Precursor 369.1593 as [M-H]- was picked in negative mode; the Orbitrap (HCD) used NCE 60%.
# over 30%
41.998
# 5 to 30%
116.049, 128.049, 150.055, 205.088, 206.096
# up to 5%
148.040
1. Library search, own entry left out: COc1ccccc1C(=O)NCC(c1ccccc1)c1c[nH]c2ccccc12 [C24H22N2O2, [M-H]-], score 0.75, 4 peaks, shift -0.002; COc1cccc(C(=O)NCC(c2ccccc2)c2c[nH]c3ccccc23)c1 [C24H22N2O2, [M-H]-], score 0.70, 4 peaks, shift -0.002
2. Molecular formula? C24H22N2O2
3. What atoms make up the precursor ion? C24H21N2O2-
4. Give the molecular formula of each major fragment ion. 206.096 C15H12N-; 205.088 C15H11N-; 150.055 C8H8NO2-; 128.049 C9H6N-; 41.998 CNO-
5. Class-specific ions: 41.998 = cyanate
6. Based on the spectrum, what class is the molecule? Indoles and derivatives
7. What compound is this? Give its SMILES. COc1ccc(C(=O)NCC(c2ccccc2)c2c[nH]c3ccccc23)cc1
8. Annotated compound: N-[2-(1H-indol-3-yl)-2-phenylethyl]-4-methoxybenzamide
